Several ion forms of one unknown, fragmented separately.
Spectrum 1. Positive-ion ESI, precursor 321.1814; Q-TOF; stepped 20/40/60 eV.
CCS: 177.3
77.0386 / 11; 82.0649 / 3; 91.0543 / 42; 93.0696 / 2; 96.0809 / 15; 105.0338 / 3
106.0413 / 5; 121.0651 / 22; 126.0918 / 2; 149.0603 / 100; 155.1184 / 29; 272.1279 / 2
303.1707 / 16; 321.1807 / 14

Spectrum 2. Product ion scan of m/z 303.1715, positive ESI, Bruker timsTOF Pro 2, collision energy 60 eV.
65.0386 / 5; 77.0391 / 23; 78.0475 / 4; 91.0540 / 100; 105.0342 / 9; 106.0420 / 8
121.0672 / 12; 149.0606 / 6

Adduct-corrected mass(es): 320.1741 from 321.1814 as [M+H]+, 320.1748 from 303.1715 as [M+H-H2O]+.
formula: C17H24N2O4
fragments: from the [M+H-H2O]+ precursor, 121.0672 C8H9O+, 106.0420 C7H6O+, 105.0342 C7H5O+, 91.0540 C7H7+, 77.0391 C6H5+
smiles: CNC(=O)CC1(O)CCCN(C(=O)c2ccc(C)c(OC)c2)C1
